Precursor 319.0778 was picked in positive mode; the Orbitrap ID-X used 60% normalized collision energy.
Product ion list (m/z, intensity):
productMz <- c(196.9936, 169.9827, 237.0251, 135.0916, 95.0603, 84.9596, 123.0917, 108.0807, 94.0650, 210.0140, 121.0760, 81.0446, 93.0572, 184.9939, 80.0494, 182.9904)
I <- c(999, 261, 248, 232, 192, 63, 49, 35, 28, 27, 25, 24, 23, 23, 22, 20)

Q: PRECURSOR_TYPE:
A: [M+H]+
Q: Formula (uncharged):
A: C15H15ClN4S
Q: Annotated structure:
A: C(C1CN(c2nc3c(Cl)cccc3s2)C1)n1cc(C)cn1
